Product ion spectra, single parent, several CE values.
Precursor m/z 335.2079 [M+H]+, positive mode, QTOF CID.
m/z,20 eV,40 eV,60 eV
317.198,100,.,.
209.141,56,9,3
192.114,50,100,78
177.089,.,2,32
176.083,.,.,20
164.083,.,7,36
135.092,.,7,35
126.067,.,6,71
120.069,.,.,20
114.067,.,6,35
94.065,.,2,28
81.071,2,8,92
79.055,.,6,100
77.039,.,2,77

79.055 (C6H7+) becomes the base peak at high energy, while 317.198 (C17H25N4O2+) holds that role at low energy.
FORMULA: C17H26N4O3
SMILES: Cn1nc(C2CC(O)C(CNC(=O)C=C3CCCC3)C2)n(C)c1=O
